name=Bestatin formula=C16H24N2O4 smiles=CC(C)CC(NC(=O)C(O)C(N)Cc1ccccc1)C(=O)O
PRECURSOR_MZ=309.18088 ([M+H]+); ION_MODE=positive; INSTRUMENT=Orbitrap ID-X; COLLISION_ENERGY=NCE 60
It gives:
M/Z:
120.08124 103.05457 86.09666 91.05449 93.07015 115.05469 105.07028 133.06540
Abundance:
999 258 116 114 76 33 31 25
